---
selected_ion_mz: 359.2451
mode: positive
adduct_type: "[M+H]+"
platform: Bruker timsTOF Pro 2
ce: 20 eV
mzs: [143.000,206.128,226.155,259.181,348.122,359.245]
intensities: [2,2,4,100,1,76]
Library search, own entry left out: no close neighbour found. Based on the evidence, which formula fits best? C20H30N4O2. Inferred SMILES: CC(C)(C)C(CN1CCc2ccccc2C1)NC(=O)N1CC(C(N)=O)C1.
